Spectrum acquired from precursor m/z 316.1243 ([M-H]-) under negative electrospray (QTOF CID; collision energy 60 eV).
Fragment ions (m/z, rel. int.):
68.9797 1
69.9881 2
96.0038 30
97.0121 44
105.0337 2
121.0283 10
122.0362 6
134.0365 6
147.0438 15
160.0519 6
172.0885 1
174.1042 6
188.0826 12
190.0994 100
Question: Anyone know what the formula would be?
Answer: C15H19N5OS
Question: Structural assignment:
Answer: O=C(Nc1cc(C2CCCCC2)[nH]n1)c1snnc1C1CC1
